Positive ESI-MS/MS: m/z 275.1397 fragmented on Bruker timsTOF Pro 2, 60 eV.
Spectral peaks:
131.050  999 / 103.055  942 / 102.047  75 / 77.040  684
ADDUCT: [M+H]+
FORMULA: C15H18N2O3
SMILES: CC1OCCN(Cc2coc3ccccc23)C1C(N)=O
